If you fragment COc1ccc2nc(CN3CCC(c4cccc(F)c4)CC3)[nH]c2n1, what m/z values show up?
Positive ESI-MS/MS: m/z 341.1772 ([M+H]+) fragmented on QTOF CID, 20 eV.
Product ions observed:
DOMINANT [above 30% of base peak]: [162.0668]
INTERMEDIATE [5-30%]: [180.1191	192.1190	341.1779]
